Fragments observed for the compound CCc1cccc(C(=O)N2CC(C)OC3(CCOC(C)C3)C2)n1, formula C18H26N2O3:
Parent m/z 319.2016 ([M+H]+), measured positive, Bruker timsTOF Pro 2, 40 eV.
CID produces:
strong (>30%): 106.066
medium (5-30%): 77.039 79.055 111.081 124.076 124.113 134.061 168.139 173.108 191.118
weak (<5%): 152.071 275.176
